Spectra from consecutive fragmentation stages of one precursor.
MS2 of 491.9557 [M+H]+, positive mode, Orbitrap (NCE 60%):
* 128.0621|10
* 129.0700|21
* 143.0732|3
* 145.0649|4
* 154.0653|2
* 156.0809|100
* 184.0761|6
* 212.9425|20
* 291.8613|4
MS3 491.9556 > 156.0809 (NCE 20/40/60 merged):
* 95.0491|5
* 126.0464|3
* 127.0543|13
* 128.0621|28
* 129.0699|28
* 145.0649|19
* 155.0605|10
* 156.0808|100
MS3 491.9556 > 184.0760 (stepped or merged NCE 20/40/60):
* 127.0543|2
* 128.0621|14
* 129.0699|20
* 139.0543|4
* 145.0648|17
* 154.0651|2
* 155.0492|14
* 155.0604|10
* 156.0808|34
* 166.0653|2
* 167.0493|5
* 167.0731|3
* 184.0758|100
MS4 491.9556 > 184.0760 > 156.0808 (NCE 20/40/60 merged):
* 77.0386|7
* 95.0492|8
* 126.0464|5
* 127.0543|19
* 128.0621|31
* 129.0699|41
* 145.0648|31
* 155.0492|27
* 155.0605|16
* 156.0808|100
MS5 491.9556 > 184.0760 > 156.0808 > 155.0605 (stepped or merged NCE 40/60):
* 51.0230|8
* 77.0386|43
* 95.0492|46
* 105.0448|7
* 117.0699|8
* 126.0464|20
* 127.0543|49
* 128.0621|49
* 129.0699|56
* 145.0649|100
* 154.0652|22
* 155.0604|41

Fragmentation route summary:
C19H16Br2N3O3+ -(C8H6Br2N2O3)-> C11H10N+
C19H16Br2N3O3+ -(C7H6Br2N2O2)-> C12H10NO+ -(CO)-> C11H10N+
{"formula": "C19H15Br2N3O3", "smiles": "O=C(CNc1ccc2ccccc2c1)NN=Cc1cc(Br)c(O)c(Br)c1O"}
